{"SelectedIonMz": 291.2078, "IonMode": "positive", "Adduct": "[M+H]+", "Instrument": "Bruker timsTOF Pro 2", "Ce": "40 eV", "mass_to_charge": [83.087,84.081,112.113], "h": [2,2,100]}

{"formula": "C17H26N2O2", "smiles": "COc1ccc(C)cc1NC(=O)CCN1CCCCC1C", "name": "N-(2-methoxy-5-methylphenyl)-3-(2-methylpiperidin-1-yl)propanamide"}
